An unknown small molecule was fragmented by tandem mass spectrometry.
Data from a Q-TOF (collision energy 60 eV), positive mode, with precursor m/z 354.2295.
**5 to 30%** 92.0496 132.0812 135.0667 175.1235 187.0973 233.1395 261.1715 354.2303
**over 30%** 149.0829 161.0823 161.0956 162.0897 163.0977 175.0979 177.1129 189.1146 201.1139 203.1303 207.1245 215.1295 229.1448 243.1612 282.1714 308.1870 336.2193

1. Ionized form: [M+H]+
2. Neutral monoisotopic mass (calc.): 353.2216
3. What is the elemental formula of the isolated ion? C20H28N5O+
4. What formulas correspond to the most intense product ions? 282.1714 C16H20N5+, 215.1295 C12H15N4+, 207.1245 C10H15N4O+, 189.1146 C10H13N4+, 177.1129 C9H13N4+
5. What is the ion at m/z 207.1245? C10H15N4O+
6. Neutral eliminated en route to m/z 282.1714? C4H8O
7. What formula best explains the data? C20H27N5O
8. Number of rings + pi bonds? 10
9. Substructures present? alcohol; aniline nitrogen; pyridine; piperidine; pyrrolidine; pyrimidine
10. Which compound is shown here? [1-(6-{4-[(pyridin-3-yl)methyl]piperidin-1-yl}pyrimidin-4-yl)pyrrolidin-2-yl]methanol
11. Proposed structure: OCC1CCCN1c1cc(N2CCC(Cc3cccnc3)CC2)ncn1
